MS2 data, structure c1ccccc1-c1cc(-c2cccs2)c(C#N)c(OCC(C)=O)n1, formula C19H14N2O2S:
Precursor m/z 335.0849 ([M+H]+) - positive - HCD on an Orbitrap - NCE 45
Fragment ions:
m/z	RA	annotation
57.0331	0.07	C3H5O+
75.0435	0.03	C3H7O2+
84.0803	0.04
248.0524	0.04	C16H10NS+
261.0476	0.11	C16H9N2S+
264.0473	0.05	C16H10NOS+
266.0632	0.10	C16H12NOS+
279.0585	1.00	C16H11N2OS+
292.0666	0.05	C17H12N2OS+
293.0744	0.05	C17H13N2OS+
335.0847	0.04	C19H15N2O2S+
